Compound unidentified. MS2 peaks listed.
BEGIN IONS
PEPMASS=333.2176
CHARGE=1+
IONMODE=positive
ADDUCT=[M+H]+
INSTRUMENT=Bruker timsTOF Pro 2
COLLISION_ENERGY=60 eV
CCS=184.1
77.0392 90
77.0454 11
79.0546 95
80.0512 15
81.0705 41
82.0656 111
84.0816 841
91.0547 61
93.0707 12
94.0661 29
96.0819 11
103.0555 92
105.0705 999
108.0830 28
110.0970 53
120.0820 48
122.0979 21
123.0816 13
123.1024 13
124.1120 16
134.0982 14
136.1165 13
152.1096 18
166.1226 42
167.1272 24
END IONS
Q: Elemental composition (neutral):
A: C19H28N2O3
Q: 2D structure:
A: Cc1ccc(CNC(=O)CN2CCCC2C2COCCC2O)cc1
